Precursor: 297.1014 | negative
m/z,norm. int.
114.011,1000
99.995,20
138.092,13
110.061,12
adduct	[M-H]-
formula	C14H19ClN2O3
groups	carboxylic acid, amide, piperidine, aryl chloride
smiles	Cn1cc(Cl)cc1C(=O)N1CCCCC1CCC(=O)O
instrument	Bruker timsTOF Pro 2
collision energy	40 eV
ccs	169.9
